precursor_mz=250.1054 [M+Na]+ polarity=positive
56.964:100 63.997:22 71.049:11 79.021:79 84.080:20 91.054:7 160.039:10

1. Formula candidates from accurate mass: C11H17NO4 (+1.9 ppm), C9H19F2NOS (+2.8 ppm), C8H18FNO5 (-3.2 ppm), C12H13N5 (-4.0 ppm)
2. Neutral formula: C11H17NO4
3. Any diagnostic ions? 84.080 = tetrahydropyridinium (piperidine type)
4. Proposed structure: OC(=O)C1CCCCN1C(=O)C1CCCO1
5. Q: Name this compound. 1-(oxolane-2-carbonyl)piperidine-2-carboxylic acid
6. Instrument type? Orbitrap ID-X
7. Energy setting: 60% (normalized)
